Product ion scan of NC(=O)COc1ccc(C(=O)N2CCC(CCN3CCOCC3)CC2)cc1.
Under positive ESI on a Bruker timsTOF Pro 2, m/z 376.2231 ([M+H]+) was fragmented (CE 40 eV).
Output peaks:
> 178.0506 100% (C9H8NO3+)
> 121.0291 84% (C7H5O2+)
> 120.0453 9% (C7H6NO+)
